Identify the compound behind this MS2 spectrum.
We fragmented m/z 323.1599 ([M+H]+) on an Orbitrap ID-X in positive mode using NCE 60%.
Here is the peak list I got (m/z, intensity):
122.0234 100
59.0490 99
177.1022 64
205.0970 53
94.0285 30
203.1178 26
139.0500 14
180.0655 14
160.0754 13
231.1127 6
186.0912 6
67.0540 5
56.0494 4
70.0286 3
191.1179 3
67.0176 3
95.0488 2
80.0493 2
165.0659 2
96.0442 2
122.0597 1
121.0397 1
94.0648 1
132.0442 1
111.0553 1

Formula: C16H22N2O5
Rdbe: 7
Groups: ester, amide, methoxy, pyridine
Smiles: N(C(=O)c1ccnc(OCCOC)c1)C1(C(=O)OC)CCCC1
